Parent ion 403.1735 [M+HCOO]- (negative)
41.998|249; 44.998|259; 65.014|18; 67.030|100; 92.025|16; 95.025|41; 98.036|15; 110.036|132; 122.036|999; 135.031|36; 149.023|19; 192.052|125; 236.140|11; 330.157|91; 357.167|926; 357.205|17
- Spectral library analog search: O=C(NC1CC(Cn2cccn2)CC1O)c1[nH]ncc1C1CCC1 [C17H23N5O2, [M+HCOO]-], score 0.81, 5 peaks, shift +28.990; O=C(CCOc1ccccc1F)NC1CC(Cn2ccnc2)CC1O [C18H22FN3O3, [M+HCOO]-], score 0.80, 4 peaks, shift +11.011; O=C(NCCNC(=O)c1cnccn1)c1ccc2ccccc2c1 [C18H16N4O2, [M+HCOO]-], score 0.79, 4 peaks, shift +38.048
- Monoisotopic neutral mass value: 358.1753
- Possible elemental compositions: C17H22N6O3 (-0.1 ppm), C14H31O8P (-1.0 ppm), C14H26ClF3N4O (+1.6 ppm), C13H26F3N4O2P (+2.1 ppm), C16H26N2O7 (+3.6 ppm); 32 CHNOPSFCl formulas within 5 ppm
- Candidate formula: C17H22N6O3
- Formula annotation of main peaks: 357.167 C17H21N6O3-; 330.157 C16H20N5O3-; 192.052 C7H6N5O2-; 135.031 C5H3N4O-; 95.025 C4H3N2O-; 67.030 C3H3N2-; 41.998 CNO-
- 2D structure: O=C(Cn1ncn2nccc2c1=O)NC1CC(=O)N(C2CCCCC2)C1
- Which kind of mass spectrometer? Orbitrap ID-X, MSn scans merged into one pseudo-MS2
- Collision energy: stepped or merged NCE 15/20/40/60
